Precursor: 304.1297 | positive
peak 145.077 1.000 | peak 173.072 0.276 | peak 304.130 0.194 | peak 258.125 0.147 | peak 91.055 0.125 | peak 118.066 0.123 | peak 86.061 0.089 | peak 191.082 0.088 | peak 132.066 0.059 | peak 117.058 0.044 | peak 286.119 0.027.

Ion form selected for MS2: [M+H]+
Neutral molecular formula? C15H17N3O4
Any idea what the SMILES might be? C1CN(C(=O)Cc2nn(C)c3ccccc23)C(C(=O)O)CO1
Compound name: 4-[2-(1-methyl-1H-indazol-3-yl)acetyl]morpholine-3-carboxylic acid
Instrument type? Bruker timsTOF Pro 2
CE: stepped 20/40/60 eV
CCS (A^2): 169.5
